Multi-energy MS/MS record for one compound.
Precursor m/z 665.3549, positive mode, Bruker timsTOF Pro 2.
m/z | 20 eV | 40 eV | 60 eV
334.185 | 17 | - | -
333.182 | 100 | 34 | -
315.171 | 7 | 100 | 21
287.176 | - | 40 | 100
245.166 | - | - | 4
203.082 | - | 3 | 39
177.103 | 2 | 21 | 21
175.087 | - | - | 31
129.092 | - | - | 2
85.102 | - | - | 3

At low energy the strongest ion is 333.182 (C18H25N2O4+), but at high energy 287.176 (C17H23N2O2+) outgrows it.
Adduct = [2M+H]+
Fragments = 333.182 C18H25N2O4+; 315.171 C18H23N2O3+; 287.176 C17H23N2O2+; 203.082 C11H11N2O2+; 177.103 C10H13N2O+; 175.087 C10H11N2O+
Formula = C18H24N2O4
Smiles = CCC(CC)(CC(=O)Nc1ccc(N2CCCC2=O)cc1)C(=O)O
Name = 2,2-diethyl-3-{[4-(2-oxopyrrolidin-1-yl)phenyl]carbamoyl}propanoic acid
